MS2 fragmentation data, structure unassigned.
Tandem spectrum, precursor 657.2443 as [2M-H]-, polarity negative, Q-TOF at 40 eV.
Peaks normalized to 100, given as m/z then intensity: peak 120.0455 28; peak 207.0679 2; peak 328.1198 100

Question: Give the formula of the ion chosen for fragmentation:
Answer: C36H37N2O10-
Question: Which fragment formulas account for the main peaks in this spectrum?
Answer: 328.1198 C18H18NO5-; 120.0455 C7H6NO-
Question: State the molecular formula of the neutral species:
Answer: C18H19NO5
Question: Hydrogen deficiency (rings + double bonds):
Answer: 10
Question: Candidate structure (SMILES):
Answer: COc1ccc(C(CC(=O)O)NC(=O)c2ccccc2)cc1OC
